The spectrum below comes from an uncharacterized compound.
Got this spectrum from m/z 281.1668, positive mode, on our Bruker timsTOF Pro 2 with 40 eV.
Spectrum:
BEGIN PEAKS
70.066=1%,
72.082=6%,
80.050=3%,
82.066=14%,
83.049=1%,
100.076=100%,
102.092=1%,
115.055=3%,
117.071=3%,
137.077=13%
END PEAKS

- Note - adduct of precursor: [M+H]+
- Enter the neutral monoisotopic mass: 280.1587
- Molecular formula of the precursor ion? C15H22FN2O2+
- Fragmentation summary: 137.077 C9H10F+; 100.076 C5H10NO+; 82.066 C5H8N+; 72.082 C4H10N+
- Annotation, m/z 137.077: C9H10F+
- Which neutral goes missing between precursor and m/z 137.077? C6H12N2O2
- What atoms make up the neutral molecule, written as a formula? C15H21FN2O2
- Number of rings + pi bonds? 6
- Structural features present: amide; secondary amine; benzene ring; morpholine; aryl fluoride
- Elucidated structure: Cc1cc(F)ccc1CCNC(=O)C1NCCOC1C
